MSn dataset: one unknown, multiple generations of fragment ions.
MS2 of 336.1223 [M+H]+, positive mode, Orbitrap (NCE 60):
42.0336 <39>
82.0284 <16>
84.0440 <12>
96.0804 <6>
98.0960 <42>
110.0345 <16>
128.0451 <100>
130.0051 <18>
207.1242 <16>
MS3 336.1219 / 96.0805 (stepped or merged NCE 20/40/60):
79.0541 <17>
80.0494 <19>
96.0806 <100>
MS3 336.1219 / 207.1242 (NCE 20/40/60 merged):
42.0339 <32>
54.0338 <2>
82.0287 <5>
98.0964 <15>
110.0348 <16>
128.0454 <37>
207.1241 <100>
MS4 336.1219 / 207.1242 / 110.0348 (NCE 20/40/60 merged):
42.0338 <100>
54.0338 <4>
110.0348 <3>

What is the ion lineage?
C15H19ClN5O2+, minus C9H9ClN4O2 gives C6H10N+
C15H19ClN5O2+, minus C5H4ClNO gives C10H15N4O+, minus C6H11N gives C4H4N3O+
1. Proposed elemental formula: C15H18ClN5O2
2. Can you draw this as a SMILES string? Cn1cc(C(=O)N2CCC(COc3ccncc3Cl)CC2)nn1
